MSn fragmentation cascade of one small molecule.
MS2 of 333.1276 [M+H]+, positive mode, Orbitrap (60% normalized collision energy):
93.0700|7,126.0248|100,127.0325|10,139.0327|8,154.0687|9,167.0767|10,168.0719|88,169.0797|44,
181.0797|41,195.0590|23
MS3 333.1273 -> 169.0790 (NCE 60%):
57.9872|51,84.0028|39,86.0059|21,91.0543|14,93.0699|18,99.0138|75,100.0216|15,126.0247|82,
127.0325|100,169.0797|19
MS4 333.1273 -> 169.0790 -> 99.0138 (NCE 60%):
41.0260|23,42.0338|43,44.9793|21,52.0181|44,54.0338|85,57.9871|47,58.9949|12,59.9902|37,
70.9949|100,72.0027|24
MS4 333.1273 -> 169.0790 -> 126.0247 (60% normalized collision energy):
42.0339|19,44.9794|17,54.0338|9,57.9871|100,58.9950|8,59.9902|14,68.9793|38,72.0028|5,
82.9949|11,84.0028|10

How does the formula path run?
C17H21N2O3S+ -(C9H8O3)-> C8H13N2S+ -(C4H8N)-> C4H5NS+
C17H21N2O3S+ -(C9H8O3)-> C8H13N2S+ -(C3H7)-> C5H6N2S+
{"formula": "C17H20N2O3S", "name": "2-(4-methoxyphenoxy)-N-(6-methyl-4,5,6,7-tetrahydro-1,3-benzothiazol-2-yl)acetamide", "smiles": "O=C(COc1ccc(OC)cc1)Nc1nc2c(s1)CC(C)CC2"}
